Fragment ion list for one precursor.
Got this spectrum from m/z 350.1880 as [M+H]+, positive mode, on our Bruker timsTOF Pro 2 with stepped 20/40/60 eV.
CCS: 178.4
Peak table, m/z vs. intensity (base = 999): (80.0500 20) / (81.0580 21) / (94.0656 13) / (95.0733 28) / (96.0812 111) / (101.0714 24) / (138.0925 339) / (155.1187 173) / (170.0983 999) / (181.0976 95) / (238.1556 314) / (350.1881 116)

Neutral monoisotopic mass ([M+H]+): 350.1880 - 1.0073 = 349.1807 Da
The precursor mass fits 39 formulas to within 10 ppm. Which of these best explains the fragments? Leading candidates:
C18H24FN3O3 +1.6 ppm, 100%
C15H25F2N3O4 -1.7 ppm, 100%
C14H23N9S +2.9 ppm, 100%
C21H23N3O2 +4.9 ppm, 100%
C16H24ClN7 +7.3 ppm, 100%
Both C18H24FN3O3 and C14H23N9S account for the product ions equally. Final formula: C18H24FN3O3 (+1.6 ppm, RDBE 8).
Reading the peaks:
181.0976 C9H13N2O2+, loss of C9H12FNO
170.0983 C9H13FNO+, loss of C9H12N2O2
155.1187 C8H15N2O+, loss of C10H10FNO2
96.0812 C6H10N+, loss of C12H15FN2O3
The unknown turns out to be 3-[1-(3,5-dimethyl-1,2-oxazol-4-yl)propan-2-yl]-1-[2-(2-fluorophenoxy)propyl]urea; its formula is C18H24FN3O3 and its SMILES is Cc1noc(C)c1CC(C)NC(=O)NCC(C)Oc1ccccc1F.
